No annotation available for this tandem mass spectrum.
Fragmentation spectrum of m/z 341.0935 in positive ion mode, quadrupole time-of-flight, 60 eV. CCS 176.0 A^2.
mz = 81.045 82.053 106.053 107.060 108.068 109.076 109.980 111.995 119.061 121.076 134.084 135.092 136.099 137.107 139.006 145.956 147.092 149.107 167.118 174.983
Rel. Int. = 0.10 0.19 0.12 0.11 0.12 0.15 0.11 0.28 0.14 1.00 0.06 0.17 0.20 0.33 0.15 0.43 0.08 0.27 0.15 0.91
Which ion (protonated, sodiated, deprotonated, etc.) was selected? [M+H]+. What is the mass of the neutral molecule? 340.0858. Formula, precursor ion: C15H19Cl2N4O+. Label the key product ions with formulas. 174.983 C6H5Cl2N2+; 145.956 C5H2Cl2N+; 121.076 C7H9N2+. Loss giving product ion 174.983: C9H14N2O. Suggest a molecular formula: C15H18Cl2N4O. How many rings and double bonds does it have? 8. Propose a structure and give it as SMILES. CCn1ccnc1C1OCCC1CNc1ncc(Cl)cc1Cl.
